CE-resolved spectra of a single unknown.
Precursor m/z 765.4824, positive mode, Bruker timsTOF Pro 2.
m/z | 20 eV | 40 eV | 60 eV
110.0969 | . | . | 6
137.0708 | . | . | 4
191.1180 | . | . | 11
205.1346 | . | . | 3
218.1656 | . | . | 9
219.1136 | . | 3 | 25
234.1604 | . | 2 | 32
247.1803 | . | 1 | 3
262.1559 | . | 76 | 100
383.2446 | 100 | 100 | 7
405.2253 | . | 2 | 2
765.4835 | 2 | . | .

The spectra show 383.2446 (C22H31N4O2+) as the strongest signal at low energy, with 262.1559 (C14H20N3O2+) taking its place at high energy.
ADDUCT: [2M+H]+
FRAGMENTS: 383.2446 C22H31N4O2+; 262.1559 C14H20N3O2+; 234.1604 C13H20N3O+; 219.1136 C12H15N2O2+; 191.1180 C11H15N2O+
FORMULA: C22H30N4O2
SMILES: C(NC(=O)C1(C#N)CCCNC1)C1(C(=O)Nc2ccc(C)c(C)c2)CCCC1
NAME: 3-cyano-N-({1-[(3,4-dimethylphenyl)carbamoyl]cyclopentyl}methyl)piperidine-3-carboxamide
